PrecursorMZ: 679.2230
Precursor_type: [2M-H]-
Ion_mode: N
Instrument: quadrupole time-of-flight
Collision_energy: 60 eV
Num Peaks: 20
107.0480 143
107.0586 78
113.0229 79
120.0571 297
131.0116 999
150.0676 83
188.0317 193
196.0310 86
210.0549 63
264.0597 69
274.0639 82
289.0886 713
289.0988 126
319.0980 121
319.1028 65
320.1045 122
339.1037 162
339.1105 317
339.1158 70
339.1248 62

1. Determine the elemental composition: C15H15F3N4O2
2. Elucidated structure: CN(CC1OCCC1c1ncn[nH]1)C(=O)c1cc(F)c(F)cc1F
